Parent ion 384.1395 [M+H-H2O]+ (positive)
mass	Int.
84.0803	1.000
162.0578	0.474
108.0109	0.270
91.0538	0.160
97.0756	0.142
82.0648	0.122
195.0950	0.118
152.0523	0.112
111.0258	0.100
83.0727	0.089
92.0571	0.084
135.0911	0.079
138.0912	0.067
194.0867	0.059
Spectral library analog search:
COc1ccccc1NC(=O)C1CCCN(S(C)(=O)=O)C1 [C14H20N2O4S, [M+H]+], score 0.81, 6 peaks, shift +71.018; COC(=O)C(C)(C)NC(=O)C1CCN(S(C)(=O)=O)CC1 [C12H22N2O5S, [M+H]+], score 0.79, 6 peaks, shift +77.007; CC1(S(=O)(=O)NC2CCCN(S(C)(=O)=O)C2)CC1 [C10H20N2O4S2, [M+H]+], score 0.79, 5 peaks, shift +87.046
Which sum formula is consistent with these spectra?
C17H27N3O4S2
Give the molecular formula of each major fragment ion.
195.0950 C10H15N2S+; 162.0578 C6H12NO2S+; 152.0523 C8H10NS+; 111.0258 C6H7S+; 108.0109 C2H6NO2S+; 97.0756 C5H9N2+; 84.0803 C5H10N+; 82.0648 C5H8N+
Annotation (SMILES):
N1(CC(O)c2cccs2)CCN(C(=O)C2CCN(S(C)(=O)=O)CC2)CC1
Instrument:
Orbitrap ID-X
Energy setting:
NCE 60
